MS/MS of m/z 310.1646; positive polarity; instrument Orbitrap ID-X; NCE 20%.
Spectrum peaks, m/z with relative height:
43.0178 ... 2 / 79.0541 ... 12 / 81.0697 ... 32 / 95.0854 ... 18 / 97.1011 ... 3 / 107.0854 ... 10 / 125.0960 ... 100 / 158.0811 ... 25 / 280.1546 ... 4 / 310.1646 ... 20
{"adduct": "[M+H]+", "formula": "C16H23NO5", "smiles": "O=C(O)C12COCC1CN(C(=O)C1(C3CC3)CCOCC1)C2"}
